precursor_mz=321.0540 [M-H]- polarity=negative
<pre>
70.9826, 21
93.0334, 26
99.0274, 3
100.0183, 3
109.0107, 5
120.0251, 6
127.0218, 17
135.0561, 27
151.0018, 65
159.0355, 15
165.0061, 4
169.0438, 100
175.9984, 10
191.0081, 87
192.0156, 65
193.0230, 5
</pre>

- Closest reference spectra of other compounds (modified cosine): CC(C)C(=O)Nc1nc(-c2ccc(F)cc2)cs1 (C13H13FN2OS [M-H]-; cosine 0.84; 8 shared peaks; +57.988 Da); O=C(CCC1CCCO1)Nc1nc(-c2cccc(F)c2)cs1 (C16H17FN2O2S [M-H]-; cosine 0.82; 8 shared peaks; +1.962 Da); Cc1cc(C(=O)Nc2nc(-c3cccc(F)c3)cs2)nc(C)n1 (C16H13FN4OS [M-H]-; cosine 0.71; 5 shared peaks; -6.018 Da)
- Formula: C15H15FN2OS2
- Parent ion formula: C15H14FN2OS2-
- Fragment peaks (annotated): 192.0156 C9H5FN2S-; 191.0081 C9H4FN2S-; 169.0438 C7H9N2OS-; 127.0218 C6H7OS-; 93.0334 C6H5O-
- Name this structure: N-[4-(4-fluorophenyl)-1,3-thiazol-2-yl]thiane-4-carboxamide
- Report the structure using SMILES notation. O=C(Nc1nc(-c2ccc(F)cc2)cs1)C1CCSCC1
- MS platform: Bruker timsTOF Pro 2
- Which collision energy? 60 eV
- Collision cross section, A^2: 177.8
